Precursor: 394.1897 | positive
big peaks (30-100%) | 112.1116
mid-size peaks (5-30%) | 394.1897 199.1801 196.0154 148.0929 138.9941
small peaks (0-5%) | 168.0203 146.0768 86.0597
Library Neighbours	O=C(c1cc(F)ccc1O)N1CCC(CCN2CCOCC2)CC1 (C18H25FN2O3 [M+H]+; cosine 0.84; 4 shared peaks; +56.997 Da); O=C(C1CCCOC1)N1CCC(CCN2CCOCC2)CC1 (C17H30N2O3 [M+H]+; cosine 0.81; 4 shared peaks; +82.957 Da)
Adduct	[M+H]+
Formula	C20H28ClN3O3
Precursor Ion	C20H29ClN3O3+
Fragments	199.1801 C11H23N2O+, 196.0154 C9H7ClNO2+, 112.1116 C7H14N+
Smiles	C1(CCN2CCOCC2)CCN(C(=O)CNC(=O)c2cccc(Cl)c2)CC1
Instrument	Orbitrap ID-X
Collision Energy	30% (normalized)
